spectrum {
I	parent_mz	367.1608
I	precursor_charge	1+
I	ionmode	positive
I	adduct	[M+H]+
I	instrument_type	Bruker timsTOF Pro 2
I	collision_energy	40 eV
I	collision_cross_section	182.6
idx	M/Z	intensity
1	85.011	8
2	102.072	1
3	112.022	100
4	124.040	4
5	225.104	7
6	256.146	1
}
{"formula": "C17H23FN4O2S", "smiles": "Cc1ncsc1CN1CC(F)CC1CN(C)C(=O)c1c(C)noc1C"}
